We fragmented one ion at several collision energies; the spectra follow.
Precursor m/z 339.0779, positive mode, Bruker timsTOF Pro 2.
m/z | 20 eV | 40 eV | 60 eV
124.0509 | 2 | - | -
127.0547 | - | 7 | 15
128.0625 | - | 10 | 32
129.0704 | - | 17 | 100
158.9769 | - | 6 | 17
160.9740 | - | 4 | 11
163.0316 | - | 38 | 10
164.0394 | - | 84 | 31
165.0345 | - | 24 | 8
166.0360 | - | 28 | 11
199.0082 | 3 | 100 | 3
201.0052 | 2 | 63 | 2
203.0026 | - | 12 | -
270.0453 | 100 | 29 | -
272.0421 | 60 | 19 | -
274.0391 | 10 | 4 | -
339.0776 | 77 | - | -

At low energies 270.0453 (C13H14Cl2NO+) dominates the spectrum; 129.0704 (C10H9+) does so at high energies.
adduct	[M+H]+
fragments	270.0453 C13H14Cl2NO+; 199.0082 C10H9Cl2+; 164.0394 C10H9Cl+; 163.0316 C10H8Cl+; 158.9769 C7H5Cl2+; 129.0704 C10H9+; 128.0625 C10H8+; 127.0547 C10H7+
formula	C15H16Cl2N4O
smiles	O=C(CCn1cncn1)N1CCCC1c1ccc(Cl)c(Cl)c1
name	1-[2-(3,4-dichlorophenyl)pyrrolidin-1-yl]-3-(1H-1,2,4-triazol-1-yl)propan-1-one
